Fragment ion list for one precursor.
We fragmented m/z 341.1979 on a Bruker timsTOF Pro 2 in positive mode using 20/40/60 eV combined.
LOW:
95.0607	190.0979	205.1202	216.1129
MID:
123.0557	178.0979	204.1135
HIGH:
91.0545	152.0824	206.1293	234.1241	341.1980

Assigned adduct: [M+H]+. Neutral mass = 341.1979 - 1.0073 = 340.1906 Da.
Candidate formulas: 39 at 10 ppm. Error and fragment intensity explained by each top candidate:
C12H24N10S 0.0 ppm, 100%
C19H24N4O2 +2.1 ppm, 100%
C17H29N2O3P -2.8 ppm, 100%
C18H29ClN2O2 -3.3 ppm, 100%
C14H25ClN8 +4.6 ppm, 100%
C19H24N4O2 and C12H24N10S tie on the fragments. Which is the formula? C19H24N4O2 (+2.1 ppm, RDBE 10).
Main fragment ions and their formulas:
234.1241 C12H16N3O2+, loss of C7H9N
206.1293 C11H16N3O+, loss of C8H9NO
178.0979 C9H12N3O+, loss of C10H13NO
152.0824 C7H10N3O+, loss of C12H15NO
91.0545 C7H7+, loss of C12H18N4O2; benzyl/tropylium
Bond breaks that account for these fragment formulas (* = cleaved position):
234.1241 *C(=O)C1CCN(c2nc(C)cc(OC)n2)CC1
206.1293 *C1CCN(c2nc(C)cc(OC)n2)CC1
91.0545 *Cc1ccccc1
Identification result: N-benzyl-1-(4-methoxy-6-methylpyrimidin-2-yl)piperidine-4-carboxamide (C19H24N4O2) with SMILES COc1cc(C)nc(N2CCC(C(=O)NCc3ccccc3)CC2)n1.
